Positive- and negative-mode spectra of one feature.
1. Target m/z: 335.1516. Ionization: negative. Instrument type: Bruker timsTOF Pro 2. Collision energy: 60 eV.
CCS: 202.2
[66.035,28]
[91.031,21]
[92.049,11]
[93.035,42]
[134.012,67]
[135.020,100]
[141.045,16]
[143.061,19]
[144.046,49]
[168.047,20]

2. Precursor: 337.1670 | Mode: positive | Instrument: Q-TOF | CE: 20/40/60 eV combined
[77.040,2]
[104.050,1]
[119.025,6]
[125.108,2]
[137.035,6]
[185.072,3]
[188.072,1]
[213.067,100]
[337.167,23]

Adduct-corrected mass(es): 336.1589 from 335.1516 as [M-H]-; 336.1597 from 337.1670 as [M+H]+.
1. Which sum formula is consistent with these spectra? C19H20N4O2
2. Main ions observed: from the [M-H]- precursor, 135.020 C6H3N2O2-, 134.012 C6H2N2O2-, 93.035 C6H5O-, 91.031 C5H3N2-, 66.035 C4H4N-
3. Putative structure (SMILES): N#CCC1CCN(C(=O)Nc2ccnc(Oc3ccccc3)c2)CC1
